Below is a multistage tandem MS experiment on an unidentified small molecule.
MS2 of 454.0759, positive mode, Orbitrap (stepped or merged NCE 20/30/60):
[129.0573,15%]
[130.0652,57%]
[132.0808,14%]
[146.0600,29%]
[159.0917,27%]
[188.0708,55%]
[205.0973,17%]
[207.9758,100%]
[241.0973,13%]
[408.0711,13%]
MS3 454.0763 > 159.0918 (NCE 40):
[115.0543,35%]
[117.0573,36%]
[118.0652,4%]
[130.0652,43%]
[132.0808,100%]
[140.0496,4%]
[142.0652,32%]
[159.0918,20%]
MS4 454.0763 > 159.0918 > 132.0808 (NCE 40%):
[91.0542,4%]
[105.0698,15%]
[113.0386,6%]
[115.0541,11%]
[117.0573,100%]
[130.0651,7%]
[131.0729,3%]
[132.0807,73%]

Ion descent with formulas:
C22H21BrN3O3+ -(C12H10BrNO3)-> C10H11N2+ -(CHN)-> C9H10N+
1. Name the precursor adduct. [M+H]+
2. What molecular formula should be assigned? C22H20BrN3O3
3. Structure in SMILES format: O=C(CCn1ccc2ccc(Br)cc21)NC(Cc1c[nH]c2ccccc12)C(=O)O
